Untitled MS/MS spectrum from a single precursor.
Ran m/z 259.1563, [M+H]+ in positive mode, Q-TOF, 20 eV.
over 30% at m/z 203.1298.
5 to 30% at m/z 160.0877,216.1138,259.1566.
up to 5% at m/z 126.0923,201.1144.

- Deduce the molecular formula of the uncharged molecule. C14H18N4O
- Write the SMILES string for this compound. CCC(=O)N1CCN(c2cccc3[nH]ncc23)CC1
